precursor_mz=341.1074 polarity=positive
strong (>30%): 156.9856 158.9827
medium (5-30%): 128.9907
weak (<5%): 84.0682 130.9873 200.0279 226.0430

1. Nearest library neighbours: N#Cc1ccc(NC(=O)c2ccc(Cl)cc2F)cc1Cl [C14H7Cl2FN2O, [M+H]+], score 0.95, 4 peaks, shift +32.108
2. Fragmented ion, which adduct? [M+H]+
3. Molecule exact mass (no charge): 340.0990
4. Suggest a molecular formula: C16H18ClFN2O3
5. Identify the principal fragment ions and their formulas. 156.9856 C7H3ClFO+; 128.9907 C6H3ClF+
6. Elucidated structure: CC1CC(N2CCN(C(=O)c3ccc(F)cc3Cl)CC2)C(=O)O1
7. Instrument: Bruker timsTOF Pro 2
8. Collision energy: 40 eV
9. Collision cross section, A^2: 178.1
